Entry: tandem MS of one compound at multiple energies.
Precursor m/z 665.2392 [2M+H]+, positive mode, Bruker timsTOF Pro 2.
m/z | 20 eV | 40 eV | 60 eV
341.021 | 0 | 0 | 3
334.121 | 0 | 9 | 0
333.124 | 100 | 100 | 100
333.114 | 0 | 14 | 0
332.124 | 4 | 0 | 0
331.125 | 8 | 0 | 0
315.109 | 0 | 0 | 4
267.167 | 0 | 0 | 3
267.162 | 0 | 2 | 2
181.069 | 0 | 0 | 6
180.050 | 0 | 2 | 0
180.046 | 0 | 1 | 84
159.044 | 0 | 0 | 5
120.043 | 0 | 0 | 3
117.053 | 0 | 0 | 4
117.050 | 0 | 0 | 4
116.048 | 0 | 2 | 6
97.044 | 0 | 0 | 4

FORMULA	C15H16F4N2O2
SMILES	CC(=O)Nc1ccc(F)c(C(=O)N2CCCC(C(F)(F)F)C2)c1
